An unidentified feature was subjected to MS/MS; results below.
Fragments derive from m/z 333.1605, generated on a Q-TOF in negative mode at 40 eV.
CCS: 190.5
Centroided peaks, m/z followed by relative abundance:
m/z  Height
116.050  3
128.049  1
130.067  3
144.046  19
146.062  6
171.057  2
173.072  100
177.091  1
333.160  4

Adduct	[M-H]-
Formula	C21H22N2O2
Smiles	CCc1ccc(CCC(=O)NCc2cc(=O)[nH]c3ccccc23)cc1
